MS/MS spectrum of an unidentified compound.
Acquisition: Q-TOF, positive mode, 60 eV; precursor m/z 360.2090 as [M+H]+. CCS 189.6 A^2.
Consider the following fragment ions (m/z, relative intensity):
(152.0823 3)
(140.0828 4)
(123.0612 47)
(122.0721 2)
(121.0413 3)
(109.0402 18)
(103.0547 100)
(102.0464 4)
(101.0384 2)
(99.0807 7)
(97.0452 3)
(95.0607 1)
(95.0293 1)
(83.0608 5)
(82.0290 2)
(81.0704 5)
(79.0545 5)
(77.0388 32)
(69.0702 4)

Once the [M+H]+ adduct is accounted for, M = 360.2090 - 1.0073 = 359.2017 Da.
Of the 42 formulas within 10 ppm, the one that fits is C20H26FN3O2 (+2.3 ppm, RDBE 9).
Given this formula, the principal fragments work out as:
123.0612 C8H8F+, loss of C12H19N3O2
103.0547 C8H7+, loss of C12H20FN3O2
99.0807 C6H11O+, loss of C14H16FN3O
83.0608 C4H7N2+, loss of C16H20FNO2
81.0704 C6H9+, loss of C14H18FN3O2
79.0545 C6H7+, loss of C14H20FN3O2
77.0388 C6H5+, loss of C14H22FN3O2; phenyl
Bond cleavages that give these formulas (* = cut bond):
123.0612 *C(C)c1ccccc1F
103.0547 *c1ccccc1C(*)C
99.0807 *CC1CCOCC1
83.0608 *c1cnn(*)c1C
Compound: Cc1c(C(=O)N(C)C(C)c2ccccc2F)cnn1CC1CCOCC1; Formula: C20H26FN3O2
Note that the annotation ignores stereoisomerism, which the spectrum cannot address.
